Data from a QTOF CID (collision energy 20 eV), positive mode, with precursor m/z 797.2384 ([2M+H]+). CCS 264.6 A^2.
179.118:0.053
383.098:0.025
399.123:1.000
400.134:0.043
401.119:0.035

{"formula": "C20H19ClN4O3", "precursor_ion": "C40H39Cl2N8O6+", "fragments": "179.118 C10H15N2O+", "rdbe": "13", "smiles": "NC(=O)CCN(Cc1ccccc1)C(=O)Cn1cnc2cc(Cl)ccc2c1=O"}
